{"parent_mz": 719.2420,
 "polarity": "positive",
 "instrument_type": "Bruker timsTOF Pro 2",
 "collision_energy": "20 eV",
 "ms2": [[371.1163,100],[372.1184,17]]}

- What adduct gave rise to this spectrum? [2M+Na]+
- From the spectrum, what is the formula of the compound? C16H20N4O3S
